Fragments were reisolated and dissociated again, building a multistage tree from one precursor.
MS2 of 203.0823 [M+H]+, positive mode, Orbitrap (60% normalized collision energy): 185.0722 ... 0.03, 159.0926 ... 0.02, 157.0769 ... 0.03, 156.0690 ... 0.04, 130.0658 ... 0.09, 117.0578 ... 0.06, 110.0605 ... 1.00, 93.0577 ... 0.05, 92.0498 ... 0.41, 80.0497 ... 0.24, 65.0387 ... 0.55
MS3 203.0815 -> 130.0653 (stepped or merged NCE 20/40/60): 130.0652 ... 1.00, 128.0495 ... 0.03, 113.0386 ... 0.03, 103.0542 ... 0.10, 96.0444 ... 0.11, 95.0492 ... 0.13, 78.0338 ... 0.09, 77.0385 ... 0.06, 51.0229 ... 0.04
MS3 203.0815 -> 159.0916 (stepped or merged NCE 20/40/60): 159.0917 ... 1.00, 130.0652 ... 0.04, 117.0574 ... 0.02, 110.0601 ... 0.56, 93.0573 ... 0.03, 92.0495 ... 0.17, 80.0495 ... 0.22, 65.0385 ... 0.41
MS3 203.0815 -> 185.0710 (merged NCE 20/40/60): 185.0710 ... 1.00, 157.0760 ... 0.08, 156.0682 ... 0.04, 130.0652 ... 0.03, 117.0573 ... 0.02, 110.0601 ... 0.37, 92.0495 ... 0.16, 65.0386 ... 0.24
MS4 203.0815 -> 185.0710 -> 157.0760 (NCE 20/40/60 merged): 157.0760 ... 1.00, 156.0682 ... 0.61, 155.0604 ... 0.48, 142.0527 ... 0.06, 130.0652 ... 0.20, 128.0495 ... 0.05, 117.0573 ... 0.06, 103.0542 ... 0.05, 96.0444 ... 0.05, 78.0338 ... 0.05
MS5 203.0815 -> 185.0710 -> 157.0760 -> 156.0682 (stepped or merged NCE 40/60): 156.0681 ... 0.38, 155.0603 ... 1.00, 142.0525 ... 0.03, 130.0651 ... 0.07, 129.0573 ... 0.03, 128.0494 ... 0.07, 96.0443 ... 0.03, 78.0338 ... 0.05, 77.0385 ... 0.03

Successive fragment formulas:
C11H11N2O2+ -(CO2)-> C10H11N2+
C11H11N2O2+ -(H2O)-> C11H9N2O+ -(CO)-> C10H9N2+ -(H)-> C10H8N2+
What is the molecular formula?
C11H10N2O2
SMILES:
c1ccc(Cn2cccc2C(=O)O)nc1
Compound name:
1-(pyridin-2-ylmethyl)-1H-pyrrole-2-carboxylic acid
